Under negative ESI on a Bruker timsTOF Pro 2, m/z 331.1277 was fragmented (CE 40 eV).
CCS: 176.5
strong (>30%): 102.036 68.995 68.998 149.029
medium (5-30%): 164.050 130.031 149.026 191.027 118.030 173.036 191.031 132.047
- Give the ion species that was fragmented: [M-H]-
- Formula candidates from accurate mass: C15H19F3N2O3 (+0.6 ppm), C20H22ClFO (+2.0 ppm), C10H17FN8O4 (-2.1 ppm), C10H23ClF2N6S (-3.5 ppm), C13H27ClFO4P (+9.1 ppm); 61 CHNOPSFCl formulas within 10 ppm
- Candidate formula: C15H19F3N2O3
- Give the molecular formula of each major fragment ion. 68.998 C3HO2-, 68.995 CF3-
- SMILES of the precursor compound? COc1ccc(C(NC(=O)NCC2CCCO2)C(F)(F)F)cc1
